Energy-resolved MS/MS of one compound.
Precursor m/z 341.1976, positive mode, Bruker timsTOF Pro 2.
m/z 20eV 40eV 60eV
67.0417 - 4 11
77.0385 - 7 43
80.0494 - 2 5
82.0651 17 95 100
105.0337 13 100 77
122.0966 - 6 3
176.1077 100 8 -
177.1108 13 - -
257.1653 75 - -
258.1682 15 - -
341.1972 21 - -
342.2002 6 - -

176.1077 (C11H14NO+) rules the low-energy spectrum, and 82.0651 (C5H8N+) rules the high-energy one.
{"adduct": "[M+H]+", "fragments": "257.1653 C16H21N2O+, 176.1077 C11H14NO+, 105.0337 C7H5O+, 82.0651 C5H8N+, 77.0385 C6H5+, 67.0417 C4H5N+", "formula": "C19H24N4O2", "smiles": "Cc1nnc(CN2C3CCC2CC(N(C)C(=O)c2ccccc2)C3)o1"}
